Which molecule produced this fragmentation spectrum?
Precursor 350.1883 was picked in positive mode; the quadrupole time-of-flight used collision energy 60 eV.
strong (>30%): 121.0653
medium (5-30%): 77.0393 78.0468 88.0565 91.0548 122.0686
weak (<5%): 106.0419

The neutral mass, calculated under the [M+H]+ assumption, is 350.1883 - 1.0073 = 349.1810 Da.
Formula: C18H24FN3O3, +2.4 ppm, RDBE 8 (one of 39 candidates at 10 ppm).
Fragment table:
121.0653 C8H9O+, loss of C10H16FN3O2; methoxybenzyl
91.0548 C7H7+, loss of C11H18FN3O3; benzyl/tropylium
88.0565 C4H7FN+, loss of C14H18N2O3
These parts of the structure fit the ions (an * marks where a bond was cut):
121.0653 *Cc1ccc(OC)cc1
91.0548 *Cc1ccc(*)cc1
88.0565 *C1CC(F)CN1*
With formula C18H24FN3O3, the structure that explains the spectrum is COc1ccc(CN(C(=O)CN2CC(F)CC2C(N)=O)C2CC2)cc1.
